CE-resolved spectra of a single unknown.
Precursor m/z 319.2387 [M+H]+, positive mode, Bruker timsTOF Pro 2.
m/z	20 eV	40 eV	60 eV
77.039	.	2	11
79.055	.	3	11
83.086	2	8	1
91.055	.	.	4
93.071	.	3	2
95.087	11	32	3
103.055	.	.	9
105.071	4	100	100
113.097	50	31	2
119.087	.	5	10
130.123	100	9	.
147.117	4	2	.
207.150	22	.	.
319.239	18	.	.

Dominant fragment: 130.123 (C7H16NO+) at low energy, 105.071 (C8H9+) at high energy.
Q: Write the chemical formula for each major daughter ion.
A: 207.150 C12H19N2O+; 130.123 C7H16NO+; 113.097 C7H13O+; 105.071 C8H9+; 95.087 C7H11+; 79.055 C6H7+; 77.039 C6H5+
Q: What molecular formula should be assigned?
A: C19H30N2O2
Q: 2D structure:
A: CC(C)Cc1ccccc1CNC(=O)NC1CCOC(CC)C1
Q: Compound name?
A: 3-(2-ethyloxan-4-yl)-1-{[2-(2-methylpropyl)phenyl]methyl}urea
